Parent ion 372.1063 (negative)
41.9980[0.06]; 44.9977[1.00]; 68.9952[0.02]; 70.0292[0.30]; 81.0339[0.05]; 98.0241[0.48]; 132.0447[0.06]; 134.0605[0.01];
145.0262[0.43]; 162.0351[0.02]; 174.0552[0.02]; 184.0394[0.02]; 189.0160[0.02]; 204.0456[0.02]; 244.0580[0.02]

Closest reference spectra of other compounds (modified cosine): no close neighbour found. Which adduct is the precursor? [M+HCOO]-. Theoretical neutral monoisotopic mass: 327.1082. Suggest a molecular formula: C16H16F3NO3. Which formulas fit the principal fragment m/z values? 98.0241 C4H4NO2-; 81.0339 C5H5O-; 70.0292 C3H4NO-; 41.9980 CNO-. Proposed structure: CC(O)(CNC(=O)c1ccccc1C(F)(F)F)Cc1ccco1. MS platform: Orbitrap ID-X. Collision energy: NCE 60.
